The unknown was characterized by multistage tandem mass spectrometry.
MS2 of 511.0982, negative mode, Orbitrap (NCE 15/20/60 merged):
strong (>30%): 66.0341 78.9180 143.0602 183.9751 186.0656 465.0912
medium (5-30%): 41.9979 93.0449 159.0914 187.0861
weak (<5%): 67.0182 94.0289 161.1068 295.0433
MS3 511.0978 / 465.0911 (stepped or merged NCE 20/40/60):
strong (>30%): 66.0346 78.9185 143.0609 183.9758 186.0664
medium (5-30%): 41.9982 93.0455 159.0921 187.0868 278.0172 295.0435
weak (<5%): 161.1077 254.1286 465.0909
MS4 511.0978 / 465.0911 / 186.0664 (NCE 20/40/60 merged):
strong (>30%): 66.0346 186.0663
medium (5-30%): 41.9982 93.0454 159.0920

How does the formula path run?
C24H24BrN4O4-, minus CH2O2 gives C23H22BrN4O2-, minus C13H14BrNO gives C10H8N3O-
- Which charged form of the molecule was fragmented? [M+HCOO]-
- Write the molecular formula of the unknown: C23H23BrN4O2
- What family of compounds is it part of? N-acylpiperidines
- Propose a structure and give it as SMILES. Cc1cc(Br)ccc1NC(=O)C1CCN(C(=O)c2cccn2-c2cccnc2)CC1
- What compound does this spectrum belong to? N-(4-BROMO-2-METHYLPHENYL)-1-[1-(PYRIDIN-3-YL)-1H-PYRROLE-2-CARBONYL]PIPERIDINE-4-CARBOXAMIDE
